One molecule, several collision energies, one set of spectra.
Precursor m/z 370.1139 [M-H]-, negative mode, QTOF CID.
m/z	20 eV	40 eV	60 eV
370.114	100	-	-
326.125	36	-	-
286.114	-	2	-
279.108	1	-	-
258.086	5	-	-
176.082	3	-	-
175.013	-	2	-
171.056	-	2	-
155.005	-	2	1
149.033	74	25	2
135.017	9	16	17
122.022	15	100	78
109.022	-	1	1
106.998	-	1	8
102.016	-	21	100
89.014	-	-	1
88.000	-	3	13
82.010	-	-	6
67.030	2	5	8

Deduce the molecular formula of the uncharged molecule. C15H16F3N5O3. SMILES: Cn1ncc(C(F)(F)F)c1C(=O)N1CCC(n2cc(C(=O)O)cn2)CC1.
